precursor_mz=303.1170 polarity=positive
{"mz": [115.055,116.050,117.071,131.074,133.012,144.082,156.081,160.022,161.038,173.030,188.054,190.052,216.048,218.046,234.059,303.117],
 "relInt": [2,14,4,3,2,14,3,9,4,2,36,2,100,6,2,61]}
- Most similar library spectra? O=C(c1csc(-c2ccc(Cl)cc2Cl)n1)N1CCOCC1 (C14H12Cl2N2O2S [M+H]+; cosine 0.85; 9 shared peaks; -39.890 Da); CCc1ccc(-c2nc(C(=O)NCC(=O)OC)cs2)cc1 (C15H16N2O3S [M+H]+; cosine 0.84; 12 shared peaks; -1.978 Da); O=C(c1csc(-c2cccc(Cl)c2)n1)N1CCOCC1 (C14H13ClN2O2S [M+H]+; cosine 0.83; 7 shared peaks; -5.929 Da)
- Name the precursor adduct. [M+H]+
- Elemental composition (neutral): C16H18N2O2S
- Ring/double-bond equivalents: 9
- Contained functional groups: amide, benzene ring, morpholine, thiazole
- Any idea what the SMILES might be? CCc1ccc(-c2nc(C(=O)N3CCOCC3)cs2)cc1
- Which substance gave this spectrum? 4-[2-(4-ethylphenyl)-1,3-thiazole-4-carbonyl]morpholine
- Instrument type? Bruker timsTOF Pro 2
- Which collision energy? 20/40/60 eV combined
- Collision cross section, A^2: 173.4
